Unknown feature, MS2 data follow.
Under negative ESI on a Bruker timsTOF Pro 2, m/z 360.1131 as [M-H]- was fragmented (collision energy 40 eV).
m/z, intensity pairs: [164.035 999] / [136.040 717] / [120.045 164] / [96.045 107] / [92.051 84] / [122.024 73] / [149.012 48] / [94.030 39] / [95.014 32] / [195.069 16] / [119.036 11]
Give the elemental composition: C18H20ClN3O3. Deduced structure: Cc1cc(O)cc(=O)n1CC(=O)N1CCN(c2cccc(Cl)c2)CC1.
